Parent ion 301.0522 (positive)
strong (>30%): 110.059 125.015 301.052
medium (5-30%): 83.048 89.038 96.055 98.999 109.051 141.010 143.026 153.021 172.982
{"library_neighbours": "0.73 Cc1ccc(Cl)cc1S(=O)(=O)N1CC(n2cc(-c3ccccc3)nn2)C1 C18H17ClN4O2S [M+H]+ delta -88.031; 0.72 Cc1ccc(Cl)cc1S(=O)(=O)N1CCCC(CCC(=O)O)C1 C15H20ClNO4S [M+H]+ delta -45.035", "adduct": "[M+H]+", "formula": "C11H13ClN4O2S", "fragments": "125.015 C7H6Cl+; 110.059 C4H6N4+; 109.051 C4H5N4+; 89.038 C7H5+; 83.048 C3H5N3+", "diagnostic_ions": "125.015 = chlorobenzyl", "smiles": "Cc1ccc(Cl)cc1S(=O)(=O)NCCc1ncn[nH]1", "instrument": "Orbitrap ID-X", "collision_energy": "merged NCE 20/30/60"}
